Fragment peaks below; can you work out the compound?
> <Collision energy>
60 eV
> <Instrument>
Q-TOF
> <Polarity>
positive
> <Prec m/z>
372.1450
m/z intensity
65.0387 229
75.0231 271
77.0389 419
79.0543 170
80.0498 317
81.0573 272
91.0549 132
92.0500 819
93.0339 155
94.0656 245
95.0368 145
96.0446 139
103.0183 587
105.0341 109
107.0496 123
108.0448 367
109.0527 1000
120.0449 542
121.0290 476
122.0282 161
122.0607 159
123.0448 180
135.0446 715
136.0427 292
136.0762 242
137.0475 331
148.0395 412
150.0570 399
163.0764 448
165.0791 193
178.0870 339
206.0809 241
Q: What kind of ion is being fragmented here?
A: [M+H]+
Q: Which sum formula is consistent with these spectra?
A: C20H21NO6
Q: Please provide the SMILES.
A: CCOC(=O)c1ccc(OCC(=O)Nc2ccc3c(c2)OCCCO3)cc1
